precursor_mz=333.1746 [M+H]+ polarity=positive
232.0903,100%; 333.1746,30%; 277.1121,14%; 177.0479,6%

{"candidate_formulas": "C18H30Cl2O (-0.1 ppm), C17H30ClO2P (+0.4 ppm), C17H24N4OS (+0.7 ppm), C14H22F2N4O3 (+4.0 ppm), C15H29N2O2PS (-4.3 ppm); 19 CHNOPSFCl formulas within 5 ppm", "formula": "C17H24N4OS", "fragments": "277.1121 C13H17N4OS+; 232.0903 C12H14N3S+; 177.0479 C9H9N2S+", "neutral_losses": "C4H8 (butene) to 277.1121", "groups": "amide, tertiary amine, benzene ring, piperazine", "smiles": "CC(C)(C)NC(=O)CN1CCN(c2nsc3ccccc23)CC1", "name": "2-[4-(1,2-benzothiazol-3-yl)piperazin-1-yl]-N-tert-butylacetamide", "instrument": "Orbitrap ID-X", "collision_energy": "30% (normalized)"}
